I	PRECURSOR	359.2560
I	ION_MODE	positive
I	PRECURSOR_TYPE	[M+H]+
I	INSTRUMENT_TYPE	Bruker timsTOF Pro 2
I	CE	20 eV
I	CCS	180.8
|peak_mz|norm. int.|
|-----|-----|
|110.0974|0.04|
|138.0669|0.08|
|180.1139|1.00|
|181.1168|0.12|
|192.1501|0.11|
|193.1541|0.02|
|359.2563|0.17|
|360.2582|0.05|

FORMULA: C19H30N6O
SMILES: CC(C)Oc1nccnc1N(C)CC1CCCN(C)C1c1cncn1C
